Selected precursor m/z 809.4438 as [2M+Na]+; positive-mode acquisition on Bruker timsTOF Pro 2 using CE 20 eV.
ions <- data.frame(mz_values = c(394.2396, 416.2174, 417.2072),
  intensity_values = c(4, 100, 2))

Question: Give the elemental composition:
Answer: C21H27N7O
